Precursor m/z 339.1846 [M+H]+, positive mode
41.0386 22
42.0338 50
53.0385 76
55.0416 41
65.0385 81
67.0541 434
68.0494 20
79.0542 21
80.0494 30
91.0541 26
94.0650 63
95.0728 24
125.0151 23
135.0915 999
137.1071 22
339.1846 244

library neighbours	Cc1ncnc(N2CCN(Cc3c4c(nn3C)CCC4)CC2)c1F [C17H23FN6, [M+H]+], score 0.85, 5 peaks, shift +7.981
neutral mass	338.1776
candidate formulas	C15H28ClFN2O3 (+0.2 ppm), C16H26N4O2S (-1.0 ppm), C24H22N2 (-2.9 ppm), C18H27ClN2O2 (+3.6 ppm); 16 CHNOPSFCl formulas within 5 ppm
formula	C16H26N4O2S
smiles	Cn1nc2c(c1CN1CCCN(S(=O)(=O)C3CC3)CC1)CCC2
instrument	Orbitrap ID-X, MSn scans merged into one pseudo-MS2
collision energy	merged NCE 20/30/40/45/60
